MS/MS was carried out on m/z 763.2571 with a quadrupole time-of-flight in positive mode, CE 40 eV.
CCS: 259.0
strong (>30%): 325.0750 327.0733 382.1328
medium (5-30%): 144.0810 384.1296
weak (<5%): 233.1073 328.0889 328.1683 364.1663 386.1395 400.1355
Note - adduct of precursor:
[2M+H]+
Deduce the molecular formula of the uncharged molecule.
C21H20ClN3O2
Which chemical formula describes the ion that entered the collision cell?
C42H41Cl2N6O4+
Structure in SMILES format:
Cn1cc(CC(=O)Nc2ccc(Cl)c(C(=O)NC3CC3)c2)c2ccccc21
